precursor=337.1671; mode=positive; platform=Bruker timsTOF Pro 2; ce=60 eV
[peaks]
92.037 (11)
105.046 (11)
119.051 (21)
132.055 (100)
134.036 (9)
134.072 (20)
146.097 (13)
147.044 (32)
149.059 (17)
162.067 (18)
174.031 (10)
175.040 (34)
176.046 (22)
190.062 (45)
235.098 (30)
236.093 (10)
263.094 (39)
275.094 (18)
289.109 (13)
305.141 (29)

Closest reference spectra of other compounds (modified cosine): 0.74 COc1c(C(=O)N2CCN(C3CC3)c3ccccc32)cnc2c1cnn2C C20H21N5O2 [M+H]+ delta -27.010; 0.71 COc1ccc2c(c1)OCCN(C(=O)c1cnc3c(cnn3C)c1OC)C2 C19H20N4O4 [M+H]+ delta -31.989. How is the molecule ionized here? [M+H]+. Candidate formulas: C18H25ClN2O2 (-1.9 ppm), C19H20N4O2 (+3.6 ppm), C12H17FN10O (+8.2 ppm); 41 CHNOPSFCl formulas within 10 ppm. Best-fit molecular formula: C19H20N4O2. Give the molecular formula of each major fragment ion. 263.094 C15H11N4O+; 235.098 C14H11N4+; 190.062 C9H8N3O2+; 175.040 C8H5N3O2+; 132.055 C7H6N3+. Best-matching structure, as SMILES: COc1c(C(=O)N2CC(C)Cc3ccccc32)cnc2c1cnn2C.
